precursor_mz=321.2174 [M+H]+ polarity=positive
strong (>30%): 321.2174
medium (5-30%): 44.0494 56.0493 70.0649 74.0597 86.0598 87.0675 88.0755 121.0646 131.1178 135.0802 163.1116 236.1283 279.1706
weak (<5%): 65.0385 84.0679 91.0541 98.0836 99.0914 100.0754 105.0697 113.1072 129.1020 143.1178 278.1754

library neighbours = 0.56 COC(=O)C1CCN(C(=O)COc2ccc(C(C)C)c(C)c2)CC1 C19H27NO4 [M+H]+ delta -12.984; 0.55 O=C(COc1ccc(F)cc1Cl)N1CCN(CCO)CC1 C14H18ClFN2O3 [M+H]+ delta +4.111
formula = C18H28N2O3
precursor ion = C18H29N2O3+
smiles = Cc1ccc(C(C)C)c(OCC(=O)N2CCN(CCO)CC2)c1
instrument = Orbitrap ID-X, MSn scans merged into one pseudo-MS2
collision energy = stepped or merged NCE 20/40/45/60
